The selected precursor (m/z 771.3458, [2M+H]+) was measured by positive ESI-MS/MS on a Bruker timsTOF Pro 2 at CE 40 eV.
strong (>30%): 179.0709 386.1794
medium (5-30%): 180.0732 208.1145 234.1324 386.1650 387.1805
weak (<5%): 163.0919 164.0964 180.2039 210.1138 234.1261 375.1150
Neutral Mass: 385.1689
Formula: C22H24FNO4
Name: 2-[4-(1-{[1-(4-fluorophenyl)cyclopentyl]formamido}ethyl)phenoxy]acetic acid
Smiles: C1CCC(C(=O)NC(C)c2ccc(OCC(=O)O)cc2)(c2ccc(F)cc2)C1
